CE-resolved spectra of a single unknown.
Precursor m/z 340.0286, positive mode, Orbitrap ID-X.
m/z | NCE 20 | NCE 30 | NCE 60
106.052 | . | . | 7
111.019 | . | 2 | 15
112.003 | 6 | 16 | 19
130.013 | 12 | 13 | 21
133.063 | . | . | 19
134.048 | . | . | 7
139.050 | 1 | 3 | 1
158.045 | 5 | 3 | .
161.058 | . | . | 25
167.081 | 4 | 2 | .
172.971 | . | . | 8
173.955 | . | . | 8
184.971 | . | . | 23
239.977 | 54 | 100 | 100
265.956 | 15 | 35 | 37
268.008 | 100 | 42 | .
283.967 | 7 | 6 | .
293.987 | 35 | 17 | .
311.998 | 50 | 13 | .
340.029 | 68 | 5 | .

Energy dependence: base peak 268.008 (C10H11BrN3O+) at low CE -> 239.977 (C8H7BrN3O+) at high CE.
{"adduct": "[M+H]+", "fragments": "311.998 C11H11BrN3O3+; 293.987 C11H9BrN3O2+; 268.008 C10H11BrN3O+; 265.956 C9H5BrN3O2+; 239.977 C8H7BrN3O+; 184.971 C6H6BrN2+; 112.003 C4H2NO3+", "formula": "C13H14BrN3O3", "smiles": "CCOc1nc(C(=O)N(CC)c2ccc(Br)cn2)co1"}
